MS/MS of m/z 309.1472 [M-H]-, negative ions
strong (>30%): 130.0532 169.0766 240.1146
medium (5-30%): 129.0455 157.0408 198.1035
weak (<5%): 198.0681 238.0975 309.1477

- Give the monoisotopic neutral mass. 310.1542
- Formula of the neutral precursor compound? C16H18N6O
- Major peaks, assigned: 240.1146 C14H14N3O-; 198.1035 C12H12N3-; 130.0532 C8H6N2-
- Deduced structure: C1CC(Cn2ccnn2)N(C(=O)Cc2ccc3[nH]ncc3c2)C1
- Which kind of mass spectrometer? Bruker timsTOF Pro 2
- Collision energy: 40 eV
- CCS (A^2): 171.6
